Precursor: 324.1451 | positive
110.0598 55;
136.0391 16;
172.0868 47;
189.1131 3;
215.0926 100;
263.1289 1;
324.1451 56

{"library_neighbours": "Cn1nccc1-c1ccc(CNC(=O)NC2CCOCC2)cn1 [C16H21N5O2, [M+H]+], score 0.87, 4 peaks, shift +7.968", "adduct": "[M+H]+", "neutral_mass": "323.1382", "candidate_formulas": "C9H18F5N5O2 (-0.8 ppm), C17H17N5O2 (-1.2 ppm), C14H18FN5O3 (-4.8 ppm); 18 CHNOPSFCl formulas within 5 ppm", "formula": "C17H17N5O2", "fragments": "215.0926 C11H11N4O+, 172.0868 C10H10N3+, 136.0391 C7H6NO2+, 110.0598 C6H8NO+", "rdbe": "12", "smiles": "Cn1cc(-c2ncccc2CNC(=O)OCc2ccccn2)cn1", "instrument": "Orbitrap ID-X", "collision_energy": "20% (normalized)"}
